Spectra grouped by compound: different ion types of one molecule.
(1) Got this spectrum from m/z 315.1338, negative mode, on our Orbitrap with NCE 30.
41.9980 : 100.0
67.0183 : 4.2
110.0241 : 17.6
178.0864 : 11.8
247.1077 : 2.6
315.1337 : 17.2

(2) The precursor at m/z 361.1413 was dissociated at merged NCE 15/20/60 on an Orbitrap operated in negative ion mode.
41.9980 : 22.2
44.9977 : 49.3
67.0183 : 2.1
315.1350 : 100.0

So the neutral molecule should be 316.1411 from 315.1338 as [M-H]-; 316.1431 from 361.1413 as [M+HCOO]-.
1. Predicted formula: C17H20N2O4
2. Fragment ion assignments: from the [M-H]- precursor, 178.0864 C10H12NO2-, 110.0241 C5H4NO2-, 67.0183 C4H3O-, 41.9980 CNO-
3. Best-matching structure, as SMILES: CCCOc1cccc(C(=O)NCCNC(=O)c2ccco2)c1
4. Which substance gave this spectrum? N-{2-[(3-propoxybenzoyl)amino]ethyl}-2-furamide
